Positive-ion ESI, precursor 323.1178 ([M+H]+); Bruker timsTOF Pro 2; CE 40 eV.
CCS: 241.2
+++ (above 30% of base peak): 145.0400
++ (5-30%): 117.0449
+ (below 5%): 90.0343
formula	C14H18N4O3S
smiles	c1ccc2c(C(=O)N3CCC(S(=O)(=O)NCC)C3)cnn2c1
name	N-ethyl-1-{pyrazolo[1,5-a]pyridine-3-carbonyl}pyrrolidine-3-sulfonamide
